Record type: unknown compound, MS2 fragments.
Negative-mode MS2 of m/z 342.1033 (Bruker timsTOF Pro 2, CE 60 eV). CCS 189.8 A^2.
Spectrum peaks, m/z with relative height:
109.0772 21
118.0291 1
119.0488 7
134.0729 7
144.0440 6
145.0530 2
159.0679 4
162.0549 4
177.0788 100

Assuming [M-H]-, subtracting the adduct gives 342.1033 + 1.0073 = 343.1106 Da for the neutral.
Formula: C16H17N5O2S, +0.8 ppm, RDBE 11 (one of 70 candidates at 10 ppm).
MS2 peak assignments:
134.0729 C7H8N3-, loss of C9H8N2O2S
109.0772 C6H9N2-, loss of C10H7N3O2S
Fragment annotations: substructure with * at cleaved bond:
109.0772 *c1c(C)nn(C)c1C
Assigned: N-[3-(4-methoxyphenyl)-1,2,4-thiadiazol-5-yl]-1,3,5-trimethyl-1H-pyrazole-4-carboxamide / C16H17N5O2S / COc1ccc(-c2nsc(NC(=O)c3c(C)nn(C)c3C)n2)cc1
